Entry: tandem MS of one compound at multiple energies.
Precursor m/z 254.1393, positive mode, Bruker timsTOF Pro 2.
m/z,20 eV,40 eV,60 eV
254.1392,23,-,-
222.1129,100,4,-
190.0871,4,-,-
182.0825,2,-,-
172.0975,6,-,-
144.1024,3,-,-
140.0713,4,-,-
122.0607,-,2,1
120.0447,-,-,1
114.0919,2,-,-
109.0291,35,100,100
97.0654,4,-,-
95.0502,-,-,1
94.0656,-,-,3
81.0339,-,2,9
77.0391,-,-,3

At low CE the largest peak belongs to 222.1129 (C12H16NO3+); by high CE, 109.0291 (C6H5O2+) is largest.
ADDUCT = [M+H]+
FORMULA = C13H19NO4
SMILES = C1(OC)CC(COC)N(C(=O)c2occc2C)C1
